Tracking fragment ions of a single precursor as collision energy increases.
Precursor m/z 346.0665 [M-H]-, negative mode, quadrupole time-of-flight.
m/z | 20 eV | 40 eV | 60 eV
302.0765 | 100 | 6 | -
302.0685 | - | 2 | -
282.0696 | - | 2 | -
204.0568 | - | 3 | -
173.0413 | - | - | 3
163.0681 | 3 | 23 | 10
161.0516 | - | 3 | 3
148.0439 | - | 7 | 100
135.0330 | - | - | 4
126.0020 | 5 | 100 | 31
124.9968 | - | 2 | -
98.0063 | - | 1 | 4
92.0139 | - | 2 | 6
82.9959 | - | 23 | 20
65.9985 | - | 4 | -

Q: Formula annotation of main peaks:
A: 302.0765 C15H13FN3OS-, 163.0681 C9H8FN2-, 126.0020 C5H4NOS-, 82.9959 C4H3S-
Q: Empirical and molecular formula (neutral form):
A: C16H14FN3O3S
Q: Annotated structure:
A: Cn1c(CCNC(=O)c2ccc(C(=O)O)s2)nc2c(F)cccc21
